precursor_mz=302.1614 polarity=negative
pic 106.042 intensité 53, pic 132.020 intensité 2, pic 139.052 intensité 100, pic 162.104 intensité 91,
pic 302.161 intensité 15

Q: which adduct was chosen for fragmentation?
[M-H]-
What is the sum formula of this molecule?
C15H21N5O2
Which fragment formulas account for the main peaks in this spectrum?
162.104 C9H12N3-, 139.052 C6H7N2O2-, 106.042 C5H4N3-
Give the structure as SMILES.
C(=O)(NCC1CCC(=O)N1)Nc1cc(C#N)cn1C(C)(C)C
MS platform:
Bruker timsTOF Pro 2
Energy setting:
20 eV
CCS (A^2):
180.8
